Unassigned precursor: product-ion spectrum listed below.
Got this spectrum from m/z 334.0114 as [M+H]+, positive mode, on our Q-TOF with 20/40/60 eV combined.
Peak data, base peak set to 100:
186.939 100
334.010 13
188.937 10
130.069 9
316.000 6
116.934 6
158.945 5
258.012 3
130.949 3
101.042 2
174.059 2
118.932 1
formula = C12H16BrNO3S
smiles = Cc1oc(Br)cc1C(=O)N1CCS(=O)CC(C)C1
name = 4-(5-bromo-2-methylfuran-3-carbonyl)-6-methyl-1lambda4,4-thiazepan-1-one
